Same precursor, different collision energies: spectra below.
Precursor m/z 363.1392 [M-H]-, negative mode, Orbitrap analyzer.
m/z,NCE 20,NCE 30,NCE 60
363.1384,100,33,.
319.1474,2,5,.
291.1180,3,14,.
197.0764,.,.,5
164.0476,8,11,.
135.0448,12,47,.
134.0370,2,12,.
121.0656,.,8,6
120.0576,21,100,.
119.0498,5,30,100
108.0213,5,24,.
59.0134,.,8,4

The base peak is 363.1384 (C23H20FO3-) when the collision energy is low and 119.0498 (C8H7O-) when it is high.
{"fragments": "164.0476 C9H8O3-; 135.0448 C8H7O2-; 120.0576 C8H8O-; 119.0498 C8H7O-", "formula": "C23H21FO3", "smiles": "Cc1ccc(-c2ccc(F)cc2COc2ccc(CCC(=O)O)cc2)cc1"}
